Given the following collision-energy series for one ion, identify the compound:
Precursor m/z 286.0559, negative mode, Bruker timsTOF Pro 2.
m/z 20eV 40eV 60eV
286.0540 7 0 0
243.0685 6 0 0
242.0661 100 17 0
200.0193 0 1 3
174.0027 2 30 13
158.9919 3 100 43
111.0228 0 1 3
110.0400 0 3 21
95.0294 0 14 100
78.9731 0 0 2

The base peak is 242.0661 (C11H13FNO2S-) when the collision energy is low and 95.0294 (C6H4F-) when it is high.
Ionized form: [M-H]-. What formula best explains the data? C12H14FNO4S. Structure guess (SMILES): O=C(O)C1CCCN(S(=O)(=O)c2ccc(F)cc2)C1.
